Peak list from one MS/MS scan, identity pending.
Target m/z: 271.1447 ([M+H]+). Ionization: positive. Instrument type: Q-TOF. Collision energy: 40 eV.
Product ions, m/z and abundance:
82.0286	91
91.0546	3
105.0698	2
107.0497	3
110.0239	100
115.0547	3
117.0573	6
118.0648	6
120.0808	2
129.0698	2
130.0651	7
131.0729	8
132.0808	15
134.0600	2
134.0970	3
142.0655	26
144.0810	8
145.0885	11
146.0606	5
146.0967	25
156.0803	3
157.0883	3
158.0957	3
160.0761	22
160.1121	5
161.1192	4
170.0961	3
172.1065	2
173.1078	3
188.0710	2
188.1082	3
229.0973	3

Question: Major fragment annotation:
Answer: 160.0761 C10H10NO+; 146.0967 C10H12N+; 142.0655 C10H8N+; 110.0239 C5H4NO2+; 82.0286 C4H4NO+
Question: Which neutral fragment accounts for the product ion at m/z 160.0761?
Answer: C6H9NO
Question: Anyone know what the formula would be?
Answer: C16H18N2O2
Question: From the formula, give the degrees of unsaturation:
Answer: 9
Question: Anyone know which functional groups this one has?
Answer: amide; benzene ring
Question: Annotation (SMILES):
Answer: Cc1cc(C(=O)N2CCC(C)c3cccc(C)c32)on1
